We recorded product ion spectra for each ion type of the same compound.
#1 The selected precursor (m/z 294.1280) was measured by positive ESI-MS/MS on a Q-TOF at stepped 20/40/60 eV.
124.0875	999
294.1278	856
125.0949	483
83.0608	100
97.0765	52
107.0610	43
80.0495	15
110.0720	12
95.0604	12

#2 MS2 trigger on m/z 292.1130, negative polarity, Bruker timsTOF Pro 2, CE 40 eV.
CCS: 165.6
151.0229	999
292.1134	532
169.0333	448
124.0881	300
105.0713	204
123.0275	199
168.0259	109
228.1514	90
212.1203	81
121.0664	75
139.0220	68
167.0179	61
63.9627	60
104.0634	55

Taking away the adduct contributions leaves 293.1207 from 294.1280 as [M+H]+; 293.1203 from 292.1130 as [M-H]-.
What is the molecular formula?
C14H19N3O2S
Can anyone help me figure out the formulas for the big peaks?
from the [M+H]+ precursor, 124.0875 C6H10N3+, 107.0610 C6H7N2+, 97.0765 C5H9N2+
Give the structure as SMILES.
Cc1ccc(C)c(S(=O)(=O)Nc2c(C)c(C)nn2C)c1
